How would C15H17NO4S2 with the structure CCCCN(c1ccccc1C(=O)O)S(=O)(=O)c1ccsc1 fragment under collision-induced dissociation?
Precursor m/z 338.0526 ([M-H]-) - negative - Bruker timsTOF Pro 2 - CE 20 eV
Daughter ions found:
{"mz": [82.995,134.028,146.958,158.098,159.027,173.030,230.101,238.000,294.062,338.052], "abundance": [6,15,38,3,2,6,100,10,32,8]}
CCS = 183.8
